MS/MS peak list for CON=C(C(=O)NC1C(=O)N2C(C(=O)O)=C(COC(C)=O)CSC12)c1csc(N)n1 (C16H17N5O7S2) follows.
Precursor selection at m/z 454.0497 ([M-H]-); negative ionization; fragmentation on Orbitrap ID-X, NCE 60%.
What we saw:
dominant [>30%]: 163.008,123.997 [C4H2N3S-],122.989 [C4HN3S-],96.986 [C3HN2S-],81.975 [C3NS-],59.013 [C2H3O2-],57.975 [CNS-] | intermediate [5-30%]: 41.998 [CNO-]
